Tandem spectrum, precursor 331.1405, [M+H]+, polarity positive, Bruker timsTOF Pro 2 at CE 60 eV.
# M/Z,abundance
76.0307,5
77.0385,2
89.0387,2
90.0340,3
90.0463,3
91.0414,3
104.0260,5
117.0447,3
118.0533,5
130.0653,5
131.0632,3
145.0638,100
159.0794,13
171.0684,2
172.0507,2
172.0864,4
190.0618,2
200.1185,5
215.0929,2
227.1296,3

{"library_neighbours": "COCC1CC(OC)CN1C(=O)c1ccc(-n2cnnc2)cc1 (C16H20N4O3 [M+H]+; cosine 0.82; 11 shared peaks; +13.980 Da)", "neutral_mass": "330.1328", "candidate_formulas": "C16H24ClFN2S (-0.2 ppm), C16H18N4O4 (+1.3 ppm), C12H22F3N2O3P (+3.7 ppm), C16H19ClN6 (-8.3 ppm); 56 CHNOPSFCl formulas within 10 ppm", "formula": "C16H18N4O4", "fragments": "145.0638 C10H9O+; 130.0653 C9H8N+; 91.0414 C6H5N+; 76.0307 C6H4+", "diagnostic_ions": "77.0385 = phenyl", "smiles": "COCC1(C(=O)O)CCCN1C(=O)c1ccc(-n2cnnc2)cc1"}
